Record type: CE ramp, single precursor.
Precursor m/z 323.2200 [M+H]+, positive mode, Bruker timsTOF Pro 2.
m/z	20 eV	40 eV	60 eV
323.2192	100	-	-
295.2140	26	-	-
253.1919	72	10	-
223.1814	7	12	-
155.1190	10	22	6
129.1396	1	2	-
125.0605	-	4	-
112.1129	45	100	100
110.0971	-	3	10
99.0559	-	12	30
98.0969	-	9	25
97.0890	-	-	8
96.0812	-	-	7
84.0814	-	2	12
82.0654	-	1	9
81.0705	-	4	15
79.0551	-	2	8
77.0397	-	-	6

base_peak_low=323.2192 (C15H27N6O2+); base_peak_high=112.1129 (C7H14N+)
1. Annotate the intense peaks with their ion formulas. 253.1919 C14H25N2O2+; 223.1814 C13H23N2O+; 155.1190 C8H15N2O+; 112.1129 C7H14N+; 99.0559 C4H7N2O+; 98.0969 C6H12N+; 84.0814 C5H10N+; 81.0705 C6H9+
2. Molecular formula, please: C15H26N6O2
3. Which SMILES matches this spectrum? CC1CCC(CNC(=O)CC2(n3cnnn3)CCOCC2)N1C
